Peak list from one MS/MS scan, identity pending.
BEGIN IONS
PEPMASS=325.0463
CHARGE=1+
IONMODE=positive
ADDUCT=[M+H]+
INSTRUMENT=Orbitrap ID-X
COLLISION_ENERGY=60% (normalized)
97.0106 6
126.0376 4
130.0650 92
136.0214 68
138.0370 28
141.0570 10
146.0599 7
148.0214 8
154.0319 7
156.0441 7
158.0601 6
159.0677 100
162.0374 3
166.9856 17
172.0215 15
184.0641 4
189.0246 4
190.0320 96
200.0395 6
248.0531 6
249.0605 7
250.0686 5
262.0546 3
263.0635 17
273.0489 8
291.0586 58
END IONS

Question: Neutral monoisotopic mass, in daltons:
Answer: 324.0391
Question: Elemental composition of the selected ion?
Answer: C17H13N2OS2+
Question: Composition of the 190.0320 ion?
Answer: C10H8NOS+
Question: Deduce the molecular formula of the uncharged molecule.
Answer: C17H12N2OS2
Question: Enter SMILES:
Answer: O=c1cc(CSc2nc3ccccc3s2)c2ccccc2[nH]1
